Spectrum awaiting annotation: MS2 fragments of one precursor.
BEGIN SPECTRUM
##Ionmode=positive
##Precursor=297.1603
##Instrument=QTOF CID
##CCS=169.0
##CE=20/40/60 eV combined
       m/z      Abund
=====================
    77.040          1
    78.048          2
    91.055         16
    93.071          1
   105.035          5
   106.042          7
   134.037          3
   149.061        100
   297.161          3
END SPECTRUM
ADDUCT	[M+H]+
FRAGMENTS	149.061 C9H9O2+, 106.042 C7H6O+, 105.035 C7H5O+, 91.055 C7H7+
FORMULA	C18H20N2O2
GROUPS	amide, methoxy, benzene ring, pyridine
SMILES	C1(N(Cc2ccccn2)C(=O)c2cc(C)ccc2OC)CC1
